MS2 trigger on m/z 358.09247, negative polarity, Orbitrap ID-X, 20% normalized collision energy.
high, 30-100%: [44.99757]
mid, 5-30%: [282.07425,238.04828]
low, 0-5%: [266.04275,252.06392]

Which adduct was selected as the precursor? [M+HCOO]-
Theoretical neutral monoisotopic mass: 313.0942
Possible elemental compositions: C12H16ClN5O3 (+0.3 ppm), C15H17F2NO2S (-1.7 ppm), C10H12FN7O4 (+2.5 ppm), C13H11F4N5 (-2.5 ppm), C11H20ClNO7 (+4.6 ppm); 24 CHNOPSFCl formulas within 5 ppm
What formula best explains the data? C12H16ClN5O3
Give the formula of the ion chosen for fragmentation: C13H17ClN5O5-
Any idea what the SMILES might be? OCC(O)Cn1cnc(Cl)c2nc(N3CCOCC3)nc1-2
